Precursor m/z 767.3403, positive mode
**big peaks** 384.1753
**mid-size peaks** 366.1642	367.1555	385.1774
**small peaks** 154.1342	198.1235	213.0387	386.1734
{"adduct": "[2M+H]+", "formula": "C21H25N3O2S", "groups": "amide, primary amine, benzene ring, piperidine, thiophene", "smiles": "NCCNC(=O)C1CCCN(C(=O)c2cc3c(s2)-c2ccccc2CC3)C1", "instrument": "Bruker timsTOF Pro 2", "collision_energy": "40 eV", "ccs": "264.7"}
